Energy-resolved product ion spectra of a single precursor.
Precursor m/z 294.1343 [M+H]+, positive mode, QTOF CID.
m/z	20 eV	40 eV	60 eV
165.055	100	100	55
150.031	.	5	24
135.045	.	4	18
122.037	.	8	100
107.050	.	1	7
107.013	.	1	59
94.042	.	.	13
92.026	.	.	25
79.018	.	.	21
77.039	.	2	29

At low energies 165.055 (C9H9O3+) dominates the spectrum; 122.037 (C7H6O2+) does so at high energies.
1. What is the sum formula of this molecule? C15H19NO5
2. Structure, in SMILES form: COc1ccc(C(=O)NC2(C(=O)O)CCCC2)c(OC)c1
